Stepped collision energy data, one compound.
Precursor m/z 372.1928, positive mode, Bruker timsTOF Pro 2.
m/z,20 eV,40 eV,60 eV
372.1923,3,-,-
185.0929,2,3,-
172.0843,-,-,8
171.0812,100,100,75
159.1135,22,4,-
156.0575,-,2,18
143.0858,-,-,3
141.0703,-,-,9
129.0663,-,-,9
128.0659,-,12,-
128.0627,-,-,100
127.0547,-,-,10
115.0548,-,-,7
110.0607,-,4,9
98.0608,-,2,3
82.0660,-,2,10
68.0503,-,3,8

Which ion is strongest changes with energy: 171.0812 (C12H11O+) at the low end, 128.0627 (C10H8+) at the high end.
Which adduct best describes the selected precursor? [M+H]+. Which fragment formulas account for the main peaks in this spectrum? 171.0812 C12H11O+, 159.1135 C7H15N2O2+, 128.0627 C10H8+, 127.0547 C10H7+, 82.0660 C5H8N+. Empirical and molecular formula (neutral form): C20H25N3O4. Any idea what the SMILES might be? CNC(=O)CC1CN(C(=O)NCc2cc(OC)c3ccccc3c2)CC1O.
